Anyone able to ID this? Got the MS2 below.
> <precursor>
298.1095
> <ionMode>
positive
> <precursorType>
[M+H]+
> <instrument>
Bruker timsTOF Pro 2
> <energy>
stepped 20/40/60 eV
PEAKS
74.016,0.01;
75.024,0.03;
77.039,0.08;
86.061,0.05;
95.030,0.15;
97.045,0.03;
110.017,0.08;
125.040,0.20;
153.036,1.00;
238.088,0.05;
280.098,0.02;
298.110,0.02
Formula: C14H16FNO5
Groups: carboxylic acid; amide; methoxy; benzene ring; morpholine; aryl fluoride
Smiles: COc1cc(C(=O)N2CCOCC2CC(=O)O)ccc1F
Name: 2-[4-(4-fluoro-3-methoxybenzoyl)morpholin-3-yl]acetic acid
